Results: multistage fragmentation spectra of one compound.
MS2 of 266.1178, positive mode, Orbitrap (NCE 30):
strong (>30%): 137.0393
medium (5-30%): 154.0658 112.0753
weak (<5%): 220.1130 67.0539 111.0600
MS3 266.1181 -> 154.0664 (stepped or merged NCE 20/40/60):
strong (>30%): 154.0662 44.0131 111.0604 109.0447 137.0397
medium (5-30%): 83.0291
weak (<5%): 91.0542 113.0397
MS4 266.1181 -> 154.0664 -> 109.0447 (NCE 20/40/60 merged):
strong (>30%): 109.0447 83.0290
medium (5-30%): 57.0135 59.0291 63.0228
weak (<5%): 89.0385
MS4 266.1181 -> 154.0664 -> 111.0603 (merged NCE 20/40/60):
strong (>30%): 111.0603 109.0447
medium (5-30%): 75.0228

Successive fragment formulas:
C14H17FNO3+ -(C6H8O2)-> C8H9FNO+ -(CH3NO)-> C7H6F+
C14H17FNO3+ -(C6H8O2)-> C8H9FNO+ -(CHNO)-> C7H8F+
- Which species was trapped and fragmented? [M+H]+
- What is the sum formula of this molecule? C14H16FNO3
- Deduced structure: c1cc(F)cc(C(=O)NC2CCC(C(=O)O)C2)c1C
